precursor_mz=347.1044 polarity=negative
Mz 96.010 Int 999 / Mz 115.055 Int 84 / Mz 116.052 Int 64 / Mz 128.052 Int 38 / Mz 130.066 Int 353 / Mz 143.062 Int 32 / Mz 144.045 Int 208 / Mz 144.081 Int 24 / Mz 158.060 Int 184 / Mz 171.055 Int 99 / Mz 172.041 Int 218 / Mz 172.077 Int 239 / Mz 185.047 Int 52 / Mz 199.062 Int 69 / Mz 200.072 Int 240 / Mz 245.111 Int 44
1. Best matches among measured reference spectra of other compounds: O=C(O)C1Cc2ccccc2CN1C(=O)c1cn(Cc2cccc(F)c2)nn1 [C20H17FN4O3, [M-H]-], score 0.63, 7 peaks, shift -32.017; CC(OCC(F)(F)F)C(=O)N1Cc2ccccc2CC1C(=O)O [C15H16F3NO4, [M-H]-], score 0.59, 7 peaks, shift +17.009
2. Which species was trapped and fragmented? [M-H]-
3. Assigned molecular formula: C20H16N2O4
4. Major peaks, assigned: 172.077 C11H10NO-, 172.041 C10H6NO2-, 171.055 C10H7N2O-, 158.060 C10H8NO-, 144.045 C9H6NO-, 130.066 C9H8N-, 115.055 C9H7-, 96.010 C4H2NO2-
5. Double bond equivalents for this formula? 14
6. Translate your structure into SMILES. O=C(O)C1Cc2ccccc2CN1C(=O)c1cc(-c2ccccc2)no1
7. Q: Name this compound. 2-(3-phenyl-1,2-oxazole-5-carbonyl)-1,2,3,4-tetrahydroisoquinoline-3-carboxylic acid
8. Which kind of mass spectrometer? Bruker timsTOF Pro 2
9. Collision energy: 40 eV
10. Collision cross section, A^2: 188.2
